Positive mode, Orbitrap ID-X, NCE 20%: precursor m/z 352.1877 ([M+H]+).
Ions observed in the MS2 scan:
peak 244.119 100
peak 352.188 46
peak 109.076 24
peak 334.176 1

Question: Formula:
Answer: C18H21N7O
Question: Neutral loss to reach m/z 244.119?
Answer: C6H8N2
Question: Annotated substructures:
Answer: amide, pyridine, piperidine, pyrazole, pyrimidine
Question: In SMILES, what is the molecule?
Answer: Cc1ccc(NC(=O)C2CCCN(c3ncnc4c3cnn4C)C2)nc1
